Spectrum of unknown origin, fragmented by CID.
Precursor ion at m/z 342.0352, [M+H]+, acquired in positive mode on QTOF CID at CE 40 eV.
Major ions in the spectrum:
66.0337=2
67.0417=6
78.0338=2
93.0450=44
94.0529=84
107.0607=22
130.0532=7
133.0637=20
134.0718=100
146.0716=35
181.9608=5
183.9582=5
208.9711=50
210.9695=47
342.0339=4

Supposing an [M+H]+ ion, M works out to 342.0352 - 1.0073 = 341.0279 Da.
Allowing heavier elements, C15H12BrN5 fits at +0.9 ppm (RDBE 12).
Top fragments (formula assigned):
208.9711 C8H6BrN2+, loss of C7H7N3
146.0716 C8H8N3+, loss of C7H5BrN2
134.0718 C7H8N3+, loss of C8H5BrN2
133.0637 C7H7N3+, loss of C8H6BrN2
130.0532 C8H6N2+, loss of C7H7BrN3
Substructure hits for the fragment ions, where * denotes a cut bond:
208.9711 *CNc1ccc(Br)cc1C#N
146.0716 *CCc1nnc2ccccn12
134.0718 *Cc1nnc2ccccn12
133.0637 *Cc1nnc2ccccn12
The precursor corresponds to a C15H12BrN5 species with structure c1(C#N)cc(Br)ccc1NCCc1nnc2ccccn12.
